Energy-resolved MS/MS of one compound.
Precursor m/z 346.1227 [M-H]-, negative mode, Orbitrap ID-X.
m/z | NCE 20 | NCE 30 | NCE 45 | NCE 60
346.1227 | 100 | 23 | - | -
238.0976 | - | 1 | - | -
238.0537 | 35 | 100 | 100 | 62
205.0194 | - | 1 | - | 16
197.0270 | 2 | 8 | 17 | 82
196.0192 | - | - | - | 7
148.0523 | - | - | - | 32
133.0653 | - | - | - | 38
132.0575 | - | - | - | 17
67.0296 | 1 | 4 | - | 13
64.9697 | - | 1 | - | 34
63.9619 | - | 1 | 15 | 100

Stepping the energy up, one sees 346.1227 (C17H20N3O3S-) lose its lead to 63.9619 (O2S-).
What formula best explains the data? C17H21N3O3S. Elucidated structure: CC1Cc2cc(S(=O)(=O)NC3CC(Cn4cccn4)C3)ccc2O1.
